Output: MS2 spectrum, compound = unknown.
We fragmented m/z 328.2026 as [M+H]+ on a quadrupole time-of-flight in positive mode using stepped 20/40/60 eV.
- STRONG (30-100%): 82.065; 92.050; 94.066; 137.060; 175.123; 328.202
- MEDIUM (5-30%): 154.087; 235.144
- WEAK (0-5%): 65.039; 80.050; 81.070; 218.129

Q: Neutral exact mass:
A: 327.1947
Q: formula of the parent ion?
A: C19H26N3O2+
Q: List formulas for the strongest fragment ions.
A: 175.123 C11H15N2+, 137.060 C8H9O2+, 94.066 C6H8N+, 92.050 C6H6N+, 82.065 C5H8N+
Q: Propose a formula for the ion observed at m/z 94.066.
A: C6H8N+
Q: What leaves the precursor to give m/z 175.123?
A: C8H11NO2
Q: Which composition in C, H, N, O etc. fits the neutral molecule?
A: C19H25N3O2
Q: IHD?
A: 9
Q: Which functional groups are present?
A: amide, tertiary amine, pyridine, piperidine, furan
Q: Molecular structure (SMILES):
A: CCc1oc(C(=O)NC2CCN(Cc3cccnc3)CC2)cc1C
Q: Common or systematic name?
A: 5-ethyl-4-methyl-N-{1-[(pyridin-3-yl)methyl]piperidin-4-yl}furan-2-carboxamide
